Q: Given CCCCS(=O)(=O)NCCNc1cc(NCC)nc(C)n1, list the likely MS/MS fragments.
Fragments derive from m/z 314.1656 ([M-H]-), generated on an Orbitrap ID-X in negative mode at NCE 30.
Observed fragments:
136.043|29
147.043|100
151.098|14
162.066|28
174.030|58
194.140|22
202.061|9
